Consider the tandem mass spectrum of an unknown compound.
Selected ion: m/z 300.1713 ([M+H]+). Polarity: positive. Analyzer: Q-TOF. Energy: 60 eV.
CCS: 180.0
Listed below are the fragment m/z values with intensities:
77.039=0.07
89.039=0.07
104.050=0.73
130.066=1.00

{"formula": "C17H21N3O2", "smiles": "Cc1nc(-c2ccccc2)oc1C(=O)N1CC(C)NC(C)C1"}
